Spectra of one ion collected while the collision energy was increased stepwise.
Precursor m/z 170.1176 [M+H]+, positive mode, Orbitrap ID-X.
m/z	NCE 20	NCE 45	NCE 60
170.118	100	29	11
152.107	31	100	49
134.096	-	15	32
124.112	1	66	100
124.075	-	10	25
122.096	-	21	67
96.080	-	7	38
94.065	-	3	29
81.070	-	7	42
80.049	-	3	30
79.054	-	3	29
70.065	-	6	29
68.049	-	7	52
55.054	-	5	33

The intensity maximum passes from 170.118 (C9H16NO2+) at low energy to 124.112 (C8H14N+) at high energy.
Give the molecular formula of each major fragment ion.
152.107 C9H14NO+, 134.096 C9H12N+, 124.112 C8H14N+, 124.075 C7H10NO+, 122.096 C8H12N+, 96.080 C6H10N+, 94.065 C6H8N+, 81.070 C6H9+
Which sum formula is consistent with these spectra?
C9H15NO2
Name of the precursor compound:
octahydroindolizine-2-carboxylic acid
Top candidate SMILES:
O=C(O)C1CC2CCCCN2C1
